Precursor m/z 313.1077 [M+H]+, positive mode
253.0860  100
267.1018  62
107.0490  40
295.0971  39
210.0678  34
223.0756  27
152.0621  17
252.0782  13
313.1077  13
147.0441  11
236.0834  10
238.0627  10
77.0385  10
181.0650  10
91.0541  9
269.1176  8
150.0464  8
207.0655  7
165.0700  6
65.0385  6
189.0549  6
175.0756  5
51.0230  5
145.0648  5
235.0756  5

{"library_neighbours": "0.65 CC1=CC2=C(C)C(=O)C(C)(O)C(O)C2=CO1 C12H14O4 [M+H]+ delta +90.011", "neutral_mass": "312.0998", "formula": "C18H16O5", "fragments": "295.0971 C18H15O4+, 267.1018 C17H15O3+, 253.0860 C16H13O3+, 252.0782 C16H12O3+, 236.0834 C16H12O2+, 223.0756 C15H11O2+, 147.0441 C9H7O2+, 107.0490 C7H7O+", "neutral_losses": "H2O (water) to 295.0971, CH2O2 (formic acid (or H2O + CO)) to 267.1018", "diagnostic_ions": "147.0441 = coumaroyl acylium; 107.0490 = hydroxybenzyl; 91.0541 = benzyl/tropylium; 77.0385 = phenyl", "class": "Phenols / Methoxyphenols", "smiles": "c1cc(OC)cc(O)c1C1=CC(=O)OC1Cc1ccc(O)cc1", "name": "Puerol B", "instrument": "Orbitrap ID-X, MSn scans merged into one pseudo-MS2", "collision_energy": "NCE 20/30/40/60 merged"}
